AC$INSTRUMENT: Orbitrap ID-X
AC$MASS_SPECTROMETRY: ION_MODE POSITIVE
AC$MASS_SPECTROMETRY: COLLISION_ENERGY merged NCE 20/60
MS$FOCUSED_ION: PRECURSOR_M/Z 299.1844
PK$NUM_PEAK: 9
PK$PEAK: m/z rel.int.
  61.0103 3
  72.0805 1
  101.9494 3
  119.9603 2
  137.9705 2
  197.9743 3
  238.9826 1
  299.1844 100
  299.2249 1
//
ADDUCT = [M+Na]+
CANDIDATE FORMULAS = C15H24N4O (+0.6 ppm), C15H32S2 (+2.3 ppm), C12H25FN4O2 (-3.5 ppm)
FORMULA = C15H24N4O
SMILES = CN(C)CCn1ccc(NC(=O)C2CC23CCCC3)n1
